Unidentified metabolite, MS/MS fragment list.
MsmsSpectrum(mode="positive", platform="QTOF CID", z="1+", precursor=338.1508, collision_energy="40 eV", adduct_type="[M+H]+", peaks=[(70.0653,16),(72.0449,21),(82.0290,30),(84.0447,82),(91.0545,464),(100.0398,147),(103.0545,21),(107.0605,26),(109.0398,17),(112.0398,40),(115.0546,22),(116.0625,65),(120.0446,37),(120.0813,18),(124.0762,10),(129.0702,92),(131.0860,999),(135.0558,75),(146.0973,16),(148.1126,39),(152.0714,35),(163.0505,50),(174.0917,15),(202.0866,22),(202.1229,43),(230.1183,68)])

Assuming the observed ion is [M+H]+, M is 338.1508 - 1.0073 = 337.1435 Da.
For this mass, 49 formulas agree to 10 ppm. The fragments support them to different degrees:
C16H20FN3O4 -0.8 ppm, 100%
C19H19N3O3 +2.6 ppm, 100%
C13H20N7O2P +5.7 ppm, 100%
Candidate C19H19N3O3 preferred (+2.6 ppm, RDBE 12); candidates such as C16H20FN3O4 achieve the same coverage only with more heteroatom kinds.
What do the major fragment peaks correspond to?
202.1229 C13H16NO+, loss of C6H4N2O2
163.0505 C8H7N2O2+, loss of C11H13NO
148.1126 C10H14N+, loss of C9H6N2O3
135.0558 C7H7N2O+, loss of C12H13NO2
131.0860 C10H11+, loss of C9H9N3O3
129.0702 C10H9+, loss of C9H11N3O3
116.0625 C9H8+, loss of C10H12N3O3
91.0545 C7H7+, loss of C12H13N3O3; benzyl/tropylium
84.0447 C4H6NO+, loss of C15H14N2O2
Annotated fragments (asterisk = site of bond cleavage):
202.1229 *CCC(=O)N1CCC(c2ccccc2)C1
163.0505 *CCc1nc(-c2ccoc2)no1
148.1126 *N1CCC(c2ccccc2)C1
131.0860 *CCC(C*)c1ccccc1
Formula C19H19N3O3 - structure c1ccccc1C1CCN(C(=O)CCc2nc(-c3ccoc3)no2)C1.
